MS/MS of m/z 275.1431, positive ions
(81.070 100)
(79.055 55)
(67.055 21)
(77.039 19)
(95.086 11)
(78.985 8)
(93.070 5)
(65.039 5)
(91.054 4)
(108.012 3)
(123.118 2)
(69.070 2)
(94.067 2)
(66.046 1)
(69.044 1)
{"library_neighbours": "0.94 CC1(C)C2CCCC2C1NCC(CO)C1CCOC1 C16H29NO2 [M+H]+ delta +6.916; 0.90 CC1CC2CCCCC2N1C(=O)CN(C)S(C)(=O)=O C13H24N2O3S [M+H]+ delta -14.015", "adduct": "[M+H]+", "neutral_mass": "274.1351", "candidate_formulas": "C12H22N2O3S (+2.6 ppm), C8H21F2N4O2P (-4.4 ppm), C13H15FN6 (+5.8 ppm), C12H22F4S (-7.3 ppm), C14H23ClO3 (+8.2 ppm); 17 CHNOPSFCl formulas within 10 ppm", "formula": "C12H22N2O3S", "fragments": "95.086 C7H11+; 81.070 C6H9+; 79.055 C6H7+; 77.039 C6H5+; 67.055 C5H7+", "smiles": "CS(=O)(=O)NCC(=O)N1CCCC1C1CCCC1", "instrument": "Bruker timsTOF Pro 2", "collision_energy": "60 eV", "ccs": "163.1"}
